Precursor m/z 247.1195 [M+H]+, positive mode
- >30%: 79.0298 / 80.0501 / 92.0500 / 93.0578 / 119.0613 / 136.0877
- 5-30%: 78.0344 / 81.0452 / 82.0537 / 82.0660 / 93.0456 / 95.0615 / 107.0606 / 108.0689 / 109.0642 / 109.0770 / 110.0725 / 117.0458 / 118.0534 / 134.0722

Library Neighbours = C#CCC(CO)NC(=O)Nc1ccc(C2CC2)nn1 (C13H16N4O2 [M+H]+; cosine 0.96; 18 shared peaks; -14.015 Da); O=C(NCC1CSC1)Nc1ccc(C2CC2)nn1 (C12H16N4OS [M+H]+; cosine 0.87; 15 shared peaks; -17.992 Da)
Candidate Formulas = C12H14N4O2 (+2.2 ppm), C10H19N2O3P (-4.5 ppm), C11H19ClN2O2 (-5.2 ppm), C7H14F4N4O (+7.5 ppm); 11 CHNOPSFCl formulas within 10 ppm
Formula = C12H14N4O2
Fragments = 136.0877 C7H10N3+, 80.0501 C5H6N+, 79.0298 C4H3N2+
Smiles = C1CC1c1ccc(NC(=O)NC(C#C)CO)nn1
Instrument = Bruker timsTOF Pro 2
Collision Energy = 60 eV
Ccs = 157.1
